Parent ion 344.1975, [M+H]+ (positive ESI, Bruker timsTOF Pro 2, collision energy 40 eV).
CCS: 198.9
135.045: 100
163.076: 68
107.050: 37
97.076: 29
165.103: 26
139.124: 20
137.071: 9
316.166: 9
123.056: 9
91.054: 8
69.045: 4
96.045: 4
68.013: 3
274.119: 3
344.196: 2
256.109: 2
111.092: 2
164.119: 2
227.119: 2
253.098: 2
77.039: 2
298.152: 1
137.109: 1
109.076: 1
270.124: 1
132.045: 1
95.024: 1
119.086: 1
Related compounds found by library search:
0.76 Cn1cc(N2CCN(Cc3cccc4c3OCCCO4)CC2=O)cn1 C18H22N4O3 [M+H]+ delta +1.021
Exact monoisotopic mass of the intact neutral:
343.1896
Possible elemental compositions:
C19H25N3O3 (+1.8 ppm), C19H25F4N (-6.1 ppm), C14H31FNO5P (-6.3 ppm), C15H21N9O (+9.7 ppm); 40 CHNOPSFCl formulas within 10 ppm
Which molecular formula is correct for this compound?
C19H25N3O3
Determine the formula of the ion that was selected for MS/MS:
C19H26N3O3+
Q: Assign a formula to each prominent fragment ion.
165.103 C9H13N2O+, 163.076 C10H11O2+, 135.045 C8H7O2+, 107.050 C7H7O+, 97.076 C5H9N2+
Notable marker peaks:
91.054 = benzyl/tropylium
SMILES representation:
CCOC(=O)c1ccc(CNC(=O)c2cn(CC)nc2C(C)C)cc1
